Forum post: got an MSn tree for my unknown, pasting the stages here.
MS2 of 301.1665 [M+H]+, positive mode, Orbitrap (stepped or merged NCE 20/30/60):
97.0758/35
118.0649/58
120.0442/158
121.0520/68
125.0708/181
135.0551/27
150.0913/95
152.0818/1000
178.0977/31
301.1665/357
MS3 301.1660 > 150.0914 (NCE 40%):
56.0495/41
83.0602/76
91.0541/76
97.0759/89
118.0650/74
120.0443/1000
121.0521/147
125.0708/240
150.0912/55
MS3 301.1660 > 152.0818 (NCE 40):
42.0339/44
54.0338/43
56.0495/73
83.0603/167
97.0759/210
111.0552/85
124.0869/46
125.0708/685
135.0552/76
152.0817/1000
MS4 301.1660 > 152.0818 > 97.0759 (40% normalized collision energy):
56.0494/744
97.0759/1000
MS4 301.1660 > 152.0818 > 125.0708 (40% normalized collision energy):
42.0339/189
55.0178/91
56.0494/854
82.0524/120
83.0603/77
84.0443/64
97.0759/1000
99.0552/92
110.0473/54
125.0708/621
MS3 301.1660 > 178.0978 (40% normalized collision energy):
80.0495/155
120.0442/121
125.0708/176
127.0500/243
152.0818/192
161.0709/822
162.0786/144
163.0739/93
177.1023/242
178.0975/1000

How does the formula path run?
C16H21N4O2+ -(C7H9N3O)-> C9H12NO+
C16H21N4O2+ -(C9H11NO)-> C7H10N3O+ -(C2HNO)-> C5H9N2+
C16H21N4O2+ -(C9H11NO)-> C7H10N3O+ -(CHN)-> C6H9N2O+
C16H21N4O2+ -(C7H9NO)-> C9H12N3O+
Question: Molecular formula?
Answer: C16H20N4O2
Question: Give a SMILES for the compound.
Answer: COc1ccccc1N1CCN(c2nccn(C)c2=O)CC1
